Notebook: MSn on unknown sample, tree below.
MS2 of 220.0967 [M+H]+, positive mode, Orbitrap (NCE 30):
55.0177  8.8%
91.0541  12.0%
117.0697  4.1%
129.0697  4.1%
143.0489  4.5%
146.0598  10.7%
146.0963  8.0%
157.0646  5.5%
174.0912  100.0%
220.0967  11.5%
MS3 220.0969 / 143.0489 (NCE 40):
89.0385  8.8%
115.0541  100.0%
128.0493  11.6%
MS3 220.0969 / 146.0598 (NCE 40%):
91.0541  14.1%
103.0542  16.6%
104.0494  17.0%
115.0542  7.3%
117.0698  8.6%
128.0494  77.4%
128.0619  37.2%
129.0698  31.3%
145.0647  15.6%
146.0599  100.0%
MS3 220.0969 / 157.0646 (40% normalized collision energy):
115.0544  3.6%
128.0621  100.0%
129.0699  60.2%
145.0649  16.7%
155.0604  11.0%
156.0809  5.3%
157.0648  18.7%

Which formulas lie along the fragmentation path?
C12H14NO3+, minus C2H7NO2 gives C10H7O+
C12H14NO3+, minus C3H6O2 gives C9H8NO+
C12H14NO3+, minus CH5NO2 gives C11H9O+
What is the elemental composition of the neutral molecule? C12H13NO3
Assigned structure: O=C1CCC(C(=O)O)(c2ccccc2)CN1
